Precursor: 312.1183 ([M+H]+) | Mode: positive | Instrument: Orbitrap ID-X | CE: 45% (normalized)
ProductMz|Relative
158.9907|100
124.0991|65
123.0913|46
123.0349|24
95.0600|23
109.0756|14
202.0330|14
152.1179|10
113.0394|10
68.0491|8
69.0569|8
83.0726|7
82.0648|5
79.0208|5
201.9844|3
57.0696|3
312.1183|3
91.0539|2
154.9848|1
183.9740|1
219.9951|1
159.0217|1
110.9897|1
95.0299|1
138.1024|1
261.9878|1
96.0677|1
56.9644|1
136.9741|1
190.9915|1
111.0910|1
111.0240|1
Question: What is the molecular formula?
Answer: C14H18FN3O2S
Question: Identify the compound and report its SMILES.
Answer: CCn1cc(CN(C)S(=O)(=O)c2ccc(F)cc2)c(C)n1
